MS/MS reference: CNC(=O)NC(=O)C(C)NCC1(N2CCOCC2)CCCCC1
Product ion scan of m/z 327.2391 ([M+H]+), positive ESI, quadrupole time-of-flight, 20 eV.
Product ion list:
296.197:100 209.129:86 182.154:50 327.239:13 240.171:9 88.076:6 95.086:5 115.051:4
